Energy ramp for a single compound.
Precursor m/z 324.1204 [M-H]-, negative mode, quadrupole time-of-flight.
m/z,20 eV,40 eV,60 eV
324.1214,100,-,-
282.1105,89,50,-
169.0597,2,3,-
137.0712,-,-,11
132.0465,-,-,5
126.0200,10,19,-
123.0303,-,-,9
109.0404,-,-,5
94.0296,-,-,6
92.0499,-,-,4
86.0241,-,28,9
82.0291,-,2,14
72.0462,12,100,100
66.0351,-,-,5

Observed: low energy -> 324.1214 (C14H18N3O6-) base peak; high energy -> 72.0462 (C3H6NO-) base peak.
1. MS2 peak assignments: 282.1105 C12H16N3O5-; 137.0712 C7H9N2O-; 126.0200 C5H4NO3-; 86.0241 C3H4NO2-; 82.0291 C4H4NO-; 72.0462 C3H6NO-
2. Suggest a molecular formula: C14H19N3O6
3. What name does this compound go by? 2-(N-{[4-(3-methyl-1,2-oxazole-5-carbonyl)morpholin-2-yl]methyl}acetamido)acetic acid
4. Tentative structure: C1C(CN(CC(=O)O)C(C)=O)OCCN1C(=O)c1cc(C)no1
